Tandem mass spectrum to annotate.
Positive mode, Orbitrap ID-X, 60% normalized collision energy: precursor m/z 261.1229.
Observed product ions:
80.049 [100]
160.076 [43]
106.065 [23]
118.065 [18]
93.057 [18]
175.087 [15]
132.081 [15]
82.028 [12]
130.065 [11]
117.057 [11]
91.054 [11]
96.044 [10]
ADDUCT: [M+H]+
NEUTRAL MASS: 260.1161
PRECURSOR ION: C14H17N2O3+
FRAGMENTS: 160.076 C10H10NO+, 106.065 C7H8N+, 80.049 C5H6N+
FORMULA: C14H16N2O3
RDBE: 8
GROUPS: carboxylic acid, lactam, pyridine
SMILES: C1(c2ccncc2)C(C(=O)O)CCC(=O)N1C1CC1
